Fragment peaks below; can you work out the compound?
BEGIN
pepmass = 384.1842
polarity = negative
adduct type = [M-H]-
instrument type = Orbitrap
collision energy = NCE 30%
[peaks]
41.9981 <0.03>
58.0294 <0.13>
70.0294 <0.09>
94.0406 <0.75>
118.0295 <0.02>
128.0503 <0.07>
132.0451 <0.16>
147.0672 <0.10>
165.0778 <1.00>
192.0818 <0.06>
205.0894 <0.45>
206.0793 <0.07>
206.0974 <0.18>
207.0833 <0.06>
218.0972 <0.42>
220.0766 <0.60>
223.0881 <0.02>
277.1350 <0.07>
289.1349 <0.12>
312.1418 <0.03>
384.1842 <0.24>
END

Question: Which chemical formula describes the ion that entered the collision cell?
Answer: C23H22N5O-
Question: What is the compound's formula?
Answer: C23H23N5O
Question: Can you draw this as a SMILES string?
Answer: O=C(CCNc1ncccn1)NCC(c1ccccc1)c1c[nH]c2ccccc12
